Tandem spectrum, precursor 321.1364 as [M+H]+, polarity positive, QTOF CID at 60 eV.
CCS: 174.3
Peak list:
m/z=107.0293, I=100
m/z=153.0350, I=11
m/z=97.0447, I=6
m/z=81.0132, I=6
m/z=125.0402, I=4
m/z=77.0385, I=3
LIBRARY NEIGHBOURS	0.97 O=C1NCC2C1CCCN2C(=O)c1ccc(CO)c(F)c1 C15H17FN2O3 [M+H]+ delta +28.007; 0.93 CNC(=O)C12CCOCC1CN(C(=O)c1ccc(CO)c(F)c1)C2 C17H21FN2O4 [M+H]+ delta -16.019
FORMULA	C15H17FN4O3
FRAGMENTS	153.0350 C8H6FO2+, 107.0293 C7H4F+, 97.0447 C6H6F+
DIAGNOSTIC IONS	77.0385 = phenyl
RDBE	9
SMILES	Fc1cc(C(=O)N2CC(OC)C(c3c[nH]nn3)C2)ccc1CO
